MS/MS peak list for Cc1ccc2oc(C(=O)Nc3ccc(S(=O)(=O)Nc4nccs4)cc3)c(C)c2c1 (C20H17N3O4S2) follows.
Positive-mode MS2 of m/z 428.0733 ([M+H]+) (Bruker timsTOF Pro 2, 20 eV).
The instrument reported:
strong (>30%): 428.0739 [C20H18N3O4S2+] 328.0639 [C17H14NO4S+]
medium (5-30%): 264.1022 [C17H14NO2+] 173.0596 [C11H9O2+]
weak (<5%): 280.0969 266.1165 [C17H16NO2+]
